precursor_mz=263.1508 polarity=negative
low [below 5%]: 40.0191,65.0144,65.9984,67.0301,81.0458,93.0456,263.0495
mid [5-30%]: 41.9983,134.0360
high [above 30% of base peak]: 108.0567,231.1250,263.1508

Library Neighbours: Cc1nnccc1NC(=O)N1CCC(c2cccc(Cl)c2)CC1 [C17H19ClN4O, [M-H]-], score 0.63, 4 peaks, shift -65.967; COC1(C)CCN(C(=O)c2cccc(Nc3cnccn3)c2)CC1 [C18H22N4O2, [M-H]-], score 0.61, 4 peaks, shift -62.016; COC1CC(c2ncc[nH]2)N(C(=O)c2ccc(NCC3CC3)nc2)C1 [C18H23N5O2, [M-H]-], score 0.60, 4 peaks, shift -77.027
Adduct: [M-H]-
Formula: C13H20N4O2
Fragments: 231.1250 C12H15N4O-, 134.0360 C6H4N3O-, 108.0567 C5H6N3-
Groups: methoxy, urea, piperidine
Smiles: COC1(C)CCCN(C(=O)Nc2ccnnc2C)C1
Name: 3-methoxy-3-methyl-N-(3-methylpyridazin-4-yl)piperidine-1-carboxamide
Instrument: Orbitrap ID-X, MSn scans merged into one pseudo-MS2
Collision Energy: merged NCE 20/30/40/45/60
